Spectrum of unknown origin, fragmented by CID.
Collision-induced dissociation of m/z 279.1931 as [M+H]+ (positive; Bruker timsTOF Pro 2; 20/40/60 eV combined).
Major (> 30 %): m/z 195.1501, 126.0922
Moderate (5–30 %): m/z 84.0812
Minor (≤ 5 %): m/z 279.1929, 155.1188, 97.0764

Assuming [M+H]+, subtracting the adduct gives 279.1931 - 1.0073 = 278.1858 Da for the neutral.
Candidates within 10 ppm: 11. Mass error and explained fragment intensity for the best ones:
C13H22N6O +1.1 ppm, 100%
C10H23FN6O2 -3.0 ppm, 100%
C11H27N4O2P -4.8 ppm, 100%
Parsimony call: C13H22N6O (+1.1 ppm, RDBE 6) beats C10H23FN6O2, which covers the fragments equally but needs more heteroatom kinds.
Product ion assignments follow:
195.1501 C11H19N2O+, loss of C2H4N4
126.0922 C7H12NO+, loss of C6H11N5
84.0812 C5H10N+, loss of C8H13N5O
The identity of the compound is N1(Cc2nnnn2C)CCCC1CN(C(C)=O)C1CC1, formula C13H22N6O.
